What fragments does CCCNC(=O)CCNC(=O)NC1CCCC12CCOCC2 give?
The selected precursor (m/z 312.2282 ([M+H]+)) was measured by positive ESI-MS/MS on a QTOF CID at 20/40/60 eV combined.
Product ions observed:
312.2287 8 C16H30N3O3+
253.1555 6 C13H21N2O3+
157.0981 14 C7H13N2O2+
156.1393 6 C9H18NO+
139.1127 3 C9H15O+
131.1189 100 C6H15N2O+
114.0922 18 C6H12NO+
113.1082 4 C6H13N2+
102.0923 5 C5H12NO+
95.0865 9 C7H11+
93.0709 2 C7H9+
84.0819 2 C5H10N+
